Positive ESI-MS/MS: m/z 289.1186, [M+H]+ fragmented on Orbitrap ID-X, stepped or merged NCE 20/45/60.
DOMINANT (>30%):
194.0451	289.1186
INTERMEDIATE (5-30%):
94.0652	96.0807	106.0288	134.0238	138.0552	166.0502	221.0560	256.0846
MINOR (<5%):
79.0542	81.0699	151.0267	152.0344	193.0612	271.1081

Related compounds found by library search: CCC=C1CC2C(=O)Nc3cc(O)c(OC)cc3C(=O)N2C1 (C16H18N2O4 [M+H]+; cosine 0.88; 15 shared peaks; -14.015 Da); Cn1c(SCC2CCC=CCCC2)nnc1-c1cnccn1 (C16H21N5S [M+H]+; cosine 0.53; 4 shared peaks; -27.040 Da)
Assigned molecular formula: C15H16N2O4
Which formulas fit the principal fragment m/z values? 256.0846 C14H12N2O3+; 194.0451 C9H8NO4+; 138.0552 C7H8NO2+; 134.0238 C7H4NO2+; 106.0288 C6H4NO+
Chemical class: Organoheterocyclic compounds > Benzodiazepines > 1,4-benzodiazepines
Anyone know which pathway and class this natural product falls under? Alkaloids > Anthranilic acid alkaloids > Benzodiazepine alkaloids
Give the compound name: Oxotomaymycin
Which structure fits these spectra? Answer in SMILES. CC=C1CC2C(=O)Nc3cc(O)c(OC)cc3C(=O)N2C1
Occurrence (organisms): Streptomyces achromogenes
